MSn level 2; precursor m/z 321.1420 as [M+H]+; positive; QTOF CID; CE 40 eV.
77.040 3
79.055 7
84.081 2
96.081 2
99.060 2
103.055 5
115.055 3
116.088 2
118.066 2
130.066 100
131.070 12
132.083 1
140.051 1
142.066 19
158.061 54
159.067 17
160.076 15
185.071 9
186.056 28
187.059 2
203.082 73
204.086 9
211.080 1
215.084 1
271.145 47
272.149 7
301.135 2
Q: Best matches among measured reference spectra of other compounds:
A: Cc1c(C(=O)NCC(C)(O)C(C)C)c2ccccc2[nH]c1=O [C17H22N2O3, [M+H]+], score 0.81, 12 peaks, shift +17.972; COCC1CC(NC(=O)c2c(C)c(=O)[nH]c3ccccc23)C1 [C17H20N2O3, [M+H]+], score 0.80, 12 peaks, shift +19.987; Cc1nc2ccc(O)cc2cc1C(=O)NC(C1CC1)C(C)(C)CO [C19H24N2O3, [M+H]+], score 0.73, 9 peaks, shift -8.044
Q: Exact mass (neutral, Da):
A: 320.1336
Q: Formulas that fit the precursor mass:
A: C19H22ClFO (+1.3 ppm), C9H17FN8O4 (-3.0 ppm), C17H18F2N2O2 (+3.4 ppm), C10H21N6O4P (-4.6 ppm), C15H26FO2PS (-8.7 ppm); 46 CHNOPSFCl formulas within 10 ppm
Q: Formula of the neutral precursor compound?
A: C17H18F2N2O2
Q: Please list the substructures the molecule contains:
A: amide; benzene ring; pyridine
Q: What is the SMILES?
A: FC1(F)C(CNC(=O)c2c(C)c(=O)[nH]c3ccccc23)C1(C)C
